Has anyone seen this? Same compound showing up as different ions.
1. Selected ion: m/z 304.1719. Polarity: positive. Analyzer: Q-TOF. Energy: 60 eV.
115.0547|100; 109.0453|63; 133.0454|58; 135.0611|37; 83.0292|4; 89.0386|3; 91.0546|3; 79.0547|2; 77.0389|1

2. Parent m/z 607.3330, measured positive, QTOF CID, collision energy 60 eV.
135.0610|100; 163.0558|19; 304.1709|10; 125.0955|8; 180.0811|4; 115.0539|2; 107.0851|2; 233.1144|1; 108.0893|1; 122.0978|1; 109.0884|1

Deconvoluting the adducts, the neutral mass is 303.1646 from 304.1719 as [M+H]+; 303.1629 from 607.3330 as [2M+H]+.
Formula	C18H22FNO2
Fragments	from the [M+H]+ precursor, 135.0611 C9H8F+; 133.0454 C9H6F+; 115.0547 C9H7+; 109.0453 C7H6F+
Smiles	CC1(C)C(NC(=O)C2(c3cccc(F)c3)CC2)C2CCOC21
